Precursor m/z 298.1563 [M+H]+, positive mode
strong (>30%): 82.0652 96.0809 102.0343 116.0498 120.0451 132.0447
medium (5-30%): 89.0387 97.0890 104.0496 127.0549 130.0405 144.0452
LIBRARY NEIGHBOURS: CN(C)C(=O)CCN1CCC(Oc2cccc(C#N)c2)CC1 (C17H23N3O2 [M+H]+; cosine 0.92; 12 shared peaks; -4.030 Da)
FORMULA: C17H19N3O2
FRAGMENTS: 132.0447 C8H6NO+, 116.0498 C8H6N+, 102.0343 C7H4N+, 96.0809 C6H10N+, 82.0652 C5H8N+
RDBE: 10
SMILES: Cc1cc(CN2CCC(Oc3ccc(C#N)cc3)CC2)no1
NAME: 4-({1-[(5-methyl-1,2-oxazol-3-yl)methyl]piperidin-4-yl}oxy)benzonitrile
INSTRUMENT: Bruker timsTOF Pro 2
COLLISION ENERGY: 60 eV
